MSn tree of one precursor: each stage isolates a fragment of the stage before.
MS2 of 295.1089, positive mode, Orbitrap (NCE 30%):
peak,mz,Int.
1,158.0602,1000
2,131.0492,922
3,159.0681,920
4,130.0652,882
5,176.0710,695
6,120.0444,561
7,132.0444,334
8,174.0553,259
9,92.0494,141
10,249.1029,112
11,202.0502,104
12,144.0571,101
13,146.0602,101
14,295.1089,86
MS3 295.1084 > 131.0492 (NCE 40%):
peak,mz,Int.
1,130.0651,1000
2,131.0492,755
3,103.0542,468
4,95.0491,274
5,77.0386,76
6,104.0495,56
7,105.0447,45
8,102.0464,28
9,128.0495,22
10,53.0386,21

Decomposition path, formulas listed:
C17H15N2O3+ -(C8H8N2O2)-> C9H7O+
{"adduct": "[M+H]+", "formula": "C17H14N2O3", "name": "PHCCC", "smiles": "N(O)=C1c2ccccc2OC2(C(=O)Nc3ccccc3)CC12"}
